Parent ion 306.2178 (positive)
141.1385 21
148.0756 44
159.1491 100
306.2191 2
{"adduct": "[M+H]+", "candidate_formulas": "C17H27N3O2 (+0.6 ppm), C10H27N9S (-1.6 ppm), C14H28FN3O3 (-3.1 ppm), C12H28ClN7 (+3.4 ppm), C15H32NO3P (-4.8 ppm)", "formula": "C17H27N3O2", "precursor_ion": "C17H28N3O2+", "smiles": "CC(C)(O)CN1CCN(C(=O)c2cc3c([nH]2)CCCC3)CC1", "instrument": "Orbitrap ID-X", "collision_energy": "NCE 30%"}
